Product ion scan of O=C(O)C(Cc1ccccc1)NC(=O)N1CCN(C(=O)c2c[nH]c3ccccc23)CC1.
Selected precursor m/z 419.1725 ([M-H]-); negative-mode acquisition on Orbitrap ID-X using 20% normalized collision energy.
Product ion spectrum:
m/z 41.9980|21 "CNO-"; 147.0441|89; 190.0497|1000; 228.1130|83; 276.1341|55 "C14H18N3O3-"; 419.1689|30; 419.1734|29 "C23H23N4O4-".
